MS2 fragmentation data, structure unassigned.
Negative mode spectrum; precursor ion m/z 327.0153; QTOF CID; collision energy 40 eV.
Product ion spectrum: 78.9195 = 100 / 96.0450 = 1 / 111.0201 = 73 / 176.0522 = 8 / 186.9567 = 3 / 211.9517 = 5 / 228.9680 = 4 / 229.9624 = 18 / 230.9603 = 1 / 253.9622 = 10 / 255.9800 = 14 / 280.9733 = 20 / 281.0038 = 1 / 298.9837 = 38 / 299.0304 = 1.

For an [M-H]- ion, the uncharged species has mass 327.0153 + 1.0073 = 328.0226 Da.
Elemental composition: C13H14BrFN2O2, +0.9 ppm, RDBE 7.
Identify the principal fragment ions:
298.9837 C11H9BrFN2O2-, loss of ethylene (C2H4)
280.9733 C11H7BrFN2O-, loss of C2H6O
255.9800 C10H8BrFNO-, loss of C3H5NO
253.9622 C10H6BrFNO-, loss of C3H7NO
229.9624 C8H6BrFNO-, loss of C5H7NO
111.0201 C4H3N2O2-, loss of C9H10BrF
78.9195 Br-, loss of C13H13FN2O2; bromide
Which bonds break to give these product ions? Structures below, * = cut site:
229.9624 *NC(=O)c1cc(F)cc(Br)c1C
Record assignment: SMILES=Cc1c(Br)cc(F)cc1C(=O)NC1(C(N)=O)CCC1; formula=C13H14BrFN2O2
